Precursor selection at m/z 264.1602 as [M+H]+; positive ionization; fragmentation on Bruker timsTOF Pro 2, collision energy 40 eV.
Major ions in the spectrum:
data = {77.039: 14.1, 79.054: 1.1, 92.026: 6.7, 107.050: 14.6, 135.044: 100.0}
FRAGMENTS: 135.044 C8H7O2+, 107.050 C7H7O+, 77.039 C6H5+
FORMULA: C15H21NO3
GROUPS: amide, alcohol, methoxy, benzene ring, piperidine
SMILES: COc1ccc(C(=O)N2CCCC(C)C2CO)cc1
